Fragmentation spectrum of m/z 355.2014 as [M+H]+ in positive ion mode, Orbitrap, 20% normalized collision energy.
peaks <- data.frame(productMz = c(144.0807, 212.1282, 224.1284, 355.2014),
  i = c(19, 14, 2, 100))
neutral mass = 354.1943
candidate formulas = C11H24F2N8O3 (+0.5 ppm), C21H26N2O3 (-0.6 ppm), C17H30F3O2P (+1.6 ppm), C15H32Cl2N4O (-3.4 ppm); 19 CHNOPSFCl formulas within 5 ppm
formula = C21H26N2O3
class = Alkaloids and derivatives / Yohimbine alkaloids
np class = Alkaloids > Tryptophan alkaloids > Yohimbine-like alkaloids
smiles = COC(=O)C1C(O)CCC2CN3CCc4c([nH]c5ccccc45)C3CC21
main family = Apocynaceae
